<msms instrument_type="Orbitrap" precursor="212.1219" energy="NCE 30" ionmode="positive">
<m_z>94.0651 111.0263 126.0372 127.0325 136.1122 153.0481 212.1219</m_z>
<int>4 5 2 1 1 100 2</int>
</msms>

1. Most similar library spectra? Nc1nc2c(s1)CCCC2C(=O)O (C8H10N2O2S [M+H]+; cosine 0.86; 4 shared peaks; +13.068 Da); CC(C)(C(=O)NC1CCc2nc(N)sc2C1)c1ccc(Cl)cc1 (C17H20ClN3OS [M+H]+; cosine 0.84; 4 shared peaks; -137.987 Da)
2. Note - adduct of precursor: [M+H]+
3. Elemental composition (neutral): C10H17N3S
4. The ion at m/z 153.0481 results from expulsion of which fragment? C3H9N
5. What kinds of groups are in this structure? secondary amine; thiazole
6. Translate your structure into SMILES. CCCNC1CCc2nc(N)sc2C1
